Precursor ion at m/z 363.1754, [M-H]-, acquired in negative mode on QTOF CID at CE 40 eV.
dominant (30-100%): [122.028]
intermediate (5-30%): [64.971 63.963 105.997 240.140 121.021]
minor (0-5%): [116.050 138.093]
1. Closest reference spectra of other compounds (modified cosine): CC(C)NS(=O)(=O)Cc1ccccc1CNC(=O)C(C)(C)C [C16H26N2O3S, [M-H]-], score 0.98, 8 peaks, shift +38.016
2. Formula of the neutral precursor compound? C19H28N2O3S
3. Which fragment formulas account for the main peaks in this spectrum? 122.028 C3H8NO2S-, 64.971 HO2S-, 63.963 O2S-
4. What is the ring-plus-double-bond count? 7
5. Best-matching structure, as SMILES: CC(C)NS(=O)(=O)Cc1ccccc1CNC(=O)C1CC2CCC1C2
6. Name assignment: N-[(2-{[(propan-2-yl)sulfamoyl]methyl}phenyl)methyl]bicyclo[2.2.1]heptane-2-carboxamide
